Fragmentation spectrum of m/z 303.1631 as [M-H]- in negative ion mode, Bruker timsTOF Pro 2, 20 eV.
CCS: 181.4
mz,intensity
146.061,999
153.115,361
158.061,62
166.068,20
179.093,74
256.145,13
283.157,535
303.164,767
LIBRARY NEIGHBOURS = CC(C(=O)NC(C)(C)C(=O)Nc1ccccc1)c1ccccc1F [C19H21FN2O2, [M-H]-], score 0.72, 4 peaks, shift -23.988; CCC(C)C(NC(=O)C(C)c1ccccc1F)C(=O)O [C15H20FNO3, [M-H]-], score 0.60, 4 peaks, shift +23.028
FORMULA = C16H21FN4O
PRECURSOR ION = C16H20FN4O-
FRAGMENTS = 283.157 C16H19N4O-, 179.093 C8H11N4O-, 158.061 C10H8NO-, 153.115 C7H13N4-, 146.061 C9H8NO-
SMILES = CC(C(=O)NCc1n[nH]c(C(C)(C)C)n1)c1ccccc1F
